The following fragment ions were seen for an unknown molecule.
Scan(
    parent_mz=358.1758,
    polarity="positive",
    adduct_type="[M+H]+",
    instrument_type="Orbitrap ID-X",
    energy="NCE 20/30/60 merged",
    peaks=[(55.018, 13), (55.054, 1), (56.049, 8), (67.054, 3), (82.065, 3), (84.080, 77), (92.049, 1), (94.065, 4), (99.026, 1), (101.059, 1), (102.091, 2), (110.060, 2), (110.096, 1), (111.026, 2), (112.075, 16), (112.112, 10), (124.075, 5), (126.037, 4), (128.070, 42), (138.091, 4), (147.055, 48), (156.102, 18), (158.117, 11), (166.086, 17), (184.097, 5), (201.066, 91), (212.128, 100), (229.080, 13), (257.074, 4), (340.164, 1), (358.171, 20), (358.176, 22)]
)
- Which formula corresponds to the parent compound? C19H23N3O4
- In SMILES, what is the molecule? CCOC(=O)C1CCCN(C(=O)CCn2cnc3ccccc3c2=O)C1
